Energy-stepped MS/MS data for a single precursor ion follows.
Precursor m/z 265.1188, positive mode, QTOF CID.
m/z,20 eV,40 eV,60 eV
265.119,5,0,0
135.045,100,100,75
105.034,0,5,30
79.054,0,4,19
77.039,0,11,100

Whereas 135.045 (C8H7O2+) is the most intense fragment under gentle conditions, 77.039 (C6H5+) prevails under harsh ones.
Determine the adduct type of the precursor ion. [M+H]+
Top-ranked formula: C13H16N2O4
Structure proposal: O=C(NCc1ccc2c(c1)OCO2)C1CNCCO1
